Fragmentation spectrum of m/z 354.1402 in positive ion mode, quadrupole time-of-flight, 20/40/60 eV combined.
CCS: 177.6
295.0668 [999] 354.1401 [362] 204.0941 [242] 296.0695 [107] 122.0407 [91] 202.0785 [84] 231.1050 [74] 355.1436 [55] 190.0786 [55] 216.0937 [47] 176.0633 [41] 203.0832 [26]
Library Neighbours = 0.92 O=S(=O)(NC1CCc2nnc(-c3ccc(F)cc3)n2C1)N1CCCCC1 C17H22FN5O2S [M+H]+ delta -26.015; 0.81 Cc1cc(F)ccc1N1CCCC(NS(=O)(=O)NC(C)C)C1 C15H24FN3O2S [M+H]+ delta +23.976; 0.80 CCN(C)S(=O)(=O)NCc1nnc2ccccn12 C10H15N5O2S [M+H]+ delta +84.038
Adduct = [M+H]+
Formula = C15H20FN5O2S
Rdbe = 8
Smiles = CCN(C)S(=O)(=O)NC1CCc2nnc(-c3ccc(F)cc3)n2C1
